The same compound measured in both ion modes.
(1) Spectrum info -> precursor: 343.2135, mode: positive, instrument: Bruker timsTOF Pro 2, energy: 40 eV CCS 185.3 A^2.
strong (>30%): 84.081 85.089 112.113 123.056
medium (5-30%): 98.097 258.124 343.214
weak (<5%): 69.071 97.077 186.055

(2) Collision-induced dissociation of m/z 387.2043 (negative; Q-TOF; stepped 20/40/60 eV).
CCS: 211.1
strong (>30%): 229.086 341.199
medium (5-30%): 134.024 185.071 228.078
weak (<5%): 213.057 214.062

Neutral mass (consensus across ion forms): 342.2062 from 343.2135 as [M+H]+, 342.2061 from 387.2043 as [M+HCOO]-
{"formula": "C19H26N4O2", "fragments": "from the [M+H]+ precursor, 123.056 C6H7N2O+, 112.113 C7H14N+, 98.097 C6H12N+, 85.089 C5H11N+, 84.081 C5H10N+", "smiles": "Cc1c(C(=O)Nc2ccc(OCCN3CCC(C)C3)cc2)cnn1C"}
